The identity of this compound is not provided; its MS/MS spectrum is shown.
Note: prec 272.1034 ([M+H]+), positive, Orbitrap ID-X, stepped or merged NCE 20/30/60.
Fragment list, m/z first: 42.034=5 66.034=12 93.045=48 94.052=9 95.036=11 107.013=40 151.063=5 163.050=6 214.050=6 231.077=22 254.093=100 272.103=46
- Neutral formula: C14H13N3O3
- Moieties: amide, benzene ring, pyrimidine
- What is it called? N-(2,3-dihydro-1,4-benzodioxin-6-yl)-2-methylpyrimidine-4-carboxamide
- Connectivity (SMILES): c1(C(=O)Nc2ccc3c(c2)OCCO3)ccnc(C)n1
